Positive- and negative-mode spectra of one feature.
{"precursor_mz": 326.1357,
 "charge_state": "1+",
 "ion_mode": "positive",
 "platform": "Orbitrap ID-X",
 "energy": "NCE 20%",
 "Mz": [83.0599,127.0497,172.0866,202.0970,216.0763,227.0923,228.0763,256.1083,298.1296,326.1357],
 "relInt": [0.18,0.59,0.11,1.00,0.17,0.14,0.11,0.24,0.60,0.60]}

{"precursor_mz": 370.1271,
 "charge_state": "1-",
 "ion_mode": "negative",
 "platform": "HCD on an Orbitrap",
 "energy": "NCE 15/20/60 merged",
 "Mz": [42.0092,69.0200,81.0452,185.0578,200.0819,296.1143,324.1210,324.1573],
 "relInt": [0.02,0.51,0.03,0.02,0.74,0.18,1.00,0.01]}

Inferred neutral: 325.1284 from 326.1357 as [M+H]+, 325.1289 from 370.1271 as [M+HCOO]-
Question: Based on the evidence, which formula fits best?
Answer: C15H15N7O2
Question: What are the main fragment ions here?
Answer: from the [M+HCOO]- precursor, 324.1210 C15H14N7O2-, 81.0452 C4H5N2-, 69.0200 CHN4-
Question: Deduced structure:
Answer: n1ccn(C)c1C(=O)c1ccc(NC(=O)CCn2cnnn2)cc1
